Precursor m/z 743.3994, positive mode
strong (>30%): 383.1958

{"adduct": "[2M+Na]+", "neutral_mass": "360.2049", "formula": "C20H28N2O4", "precursor_ion": "C40H56N4NaO8+", "instrument": "Bruker timsTOF Pro 2", "collision_energy": "40 eV", "ccs": "270.5"}
